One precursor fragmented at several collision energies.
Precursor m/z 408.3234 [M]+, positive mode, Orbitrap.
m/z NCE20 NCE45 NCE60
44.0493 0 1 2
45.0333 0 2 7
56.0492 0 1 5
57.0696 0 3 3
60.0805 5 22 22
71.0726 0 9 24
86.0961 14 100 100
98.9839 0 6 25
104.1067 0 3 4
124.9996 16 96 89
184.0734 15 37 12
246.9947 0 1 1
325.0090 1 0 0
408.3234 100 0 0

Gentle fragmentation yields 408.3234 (C21H47NO4P+) as the main ion, while stronger fragmentation makes 86.0961 (C5H12N+) the main ion.
1. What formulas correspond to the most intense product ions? 184.0734 C5H15NO4P+, 124.9996 C2H6O4P+, 98.9839 H4O4P+, 86.0961 C5H12N+, 71.0726 C4H9N+, 60.0805 C3H10N+
2. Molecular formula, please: C21H47NO4P+
3. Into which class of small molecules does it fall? Organonitrogen compounds / Quaternary ammonium salts
4. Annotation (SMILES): CCCCCCCCCCCCCCCCOP(=O)(O)OCC[N+](C)(C)C
5. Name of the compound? Miltefosine
6. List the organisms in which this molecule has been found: Xenorhabdus nematophila, Carica papaya
